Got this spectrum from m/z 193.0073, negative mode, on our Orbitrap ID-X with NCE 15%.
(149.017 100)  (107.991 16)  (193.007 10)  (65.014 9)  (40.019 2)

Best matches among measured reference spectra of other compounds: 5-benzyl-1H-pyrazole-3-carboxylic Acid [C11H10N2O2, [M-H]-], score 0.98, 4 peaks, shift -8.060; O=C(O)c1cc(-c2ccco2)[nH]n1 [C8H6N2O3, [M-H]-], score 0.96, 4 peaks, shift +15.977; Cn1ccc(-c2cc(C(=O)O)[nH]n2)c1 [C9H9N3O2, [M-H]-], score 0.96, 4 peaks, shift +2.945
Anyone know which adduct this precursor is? [M-H]-
Best-fit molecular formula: C8H6N2O2S
Formula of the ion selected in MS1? C8H5N2O2S-
Substructure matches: carboxylic acid; thiophene; pyrazole
Top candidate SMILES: c1c(C(=O)O)n[nH]c1-c1cccs1
